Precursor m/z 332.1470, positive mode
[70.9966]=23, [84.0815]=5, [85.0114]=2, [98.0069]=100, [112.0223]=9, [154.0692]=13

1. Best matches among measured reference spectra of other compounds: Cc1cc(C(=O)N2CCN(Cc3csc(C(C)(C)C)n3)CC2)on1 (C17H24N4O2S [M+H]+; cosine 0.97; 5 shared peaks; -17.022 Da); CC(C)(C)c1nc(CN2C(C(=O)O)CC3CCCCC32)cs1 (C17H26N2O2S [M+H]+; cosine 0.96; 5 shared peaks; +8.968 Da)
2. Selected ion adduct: [M+H]+
3. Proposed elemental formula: C14H25N3O2S2
4. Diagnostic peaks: 84.0815 = tetrahydropyridinium (piperidine type)
5. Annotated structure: CC(C)(C)c1nc(CNC2CCN(S(C)(=O)=O)CC2)cs1
6. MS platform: Bruker timsTOF Pro 2
7. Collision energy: 60 eV
8. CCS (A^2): 175.8
